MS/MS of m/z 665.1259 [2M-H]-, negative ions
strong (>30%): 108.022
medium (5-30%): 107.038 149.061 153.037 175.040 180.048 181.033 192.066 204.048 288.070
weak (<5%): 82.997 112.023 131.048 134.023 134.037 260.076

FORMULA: C16H15NO5S
FRAGMENTS: 181.033 C9H9O2S-, 180.048 C9H10NOS-, 175.040 C10H7O3-, 149.061 C9H9O2-, 108.022 C6H4O2-
GROUPS: carboxylic acid, amide, benzene ring, thiophene
SMILES: CC1Oc2ccccc2OC1C(=O)NCc1ccc(C(=O)O)s1
INSTRUMENT: Bruker timsTOF Pro 2
COLLISION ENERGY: 60 eV
CCS: 245.0
